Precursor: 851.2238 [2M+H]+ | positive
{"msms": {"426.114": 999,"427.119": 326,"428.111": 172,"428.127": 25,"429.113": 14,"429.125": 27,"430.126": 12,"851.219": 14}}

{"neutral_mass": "425.1079", "formula": "C18H23N3O5S2", "instrument": "Bruker timsTOF Pro 2", "collision_energy": "20 eV", "ccs": "268.0"}
